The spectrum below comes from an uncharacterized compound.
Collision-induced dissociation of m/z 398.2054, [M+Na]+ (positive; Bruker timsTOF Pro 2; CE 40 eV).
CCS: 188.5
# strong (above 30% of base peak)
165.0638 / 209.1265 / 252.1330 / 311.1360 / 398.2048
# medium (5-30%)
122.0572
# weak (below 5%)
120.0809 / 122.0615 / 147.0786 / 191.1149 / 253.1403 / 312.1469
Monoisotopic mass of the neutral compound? 375.2158
Any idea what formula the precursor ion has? C20H29N3NaO4+
Note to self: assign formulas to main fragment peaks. 311.1360 C16H20N2NaO3+, 252.1330 C10H19N3NaO3+, 165.0638 C6H10N2NaO2+
What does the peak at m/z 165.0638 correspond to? C6H10N2NaO2+
Precursor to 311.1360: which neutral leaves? C4H9NO
Deduce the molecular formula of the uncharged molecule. C20H29N3O4
Ring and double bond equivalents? 8
Moieties: amide; alcohol; urea; benzene ring; piperidine
SMILES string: Cc1ccc2c(c1C)OCC2NC(=O)N1CCCC(O)(CC(=O)N(C)C)C1
